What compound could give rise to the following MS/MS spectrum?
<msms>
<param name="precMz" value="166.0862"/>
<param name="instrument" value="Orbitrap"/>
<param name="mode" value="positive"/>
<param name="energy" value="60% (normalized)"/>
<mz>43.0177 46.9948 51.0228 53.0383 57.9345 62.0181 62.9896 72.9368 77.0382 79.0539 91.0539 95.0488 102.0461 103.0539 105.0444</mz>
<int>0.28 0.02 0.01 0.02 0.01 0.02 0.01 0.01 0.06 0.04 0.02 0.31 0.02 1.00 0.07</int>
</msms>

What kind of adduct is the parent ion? [M+H]+. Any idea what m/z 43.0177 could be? C2H3O+. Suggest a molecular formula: C9H11NO2. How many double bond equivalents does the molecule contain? 5. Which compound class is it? Organic acids and derivatives / Carboxylic acids and derivatives. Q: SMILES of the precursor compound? CC(N)(C(=O)O)c1ccccc1.
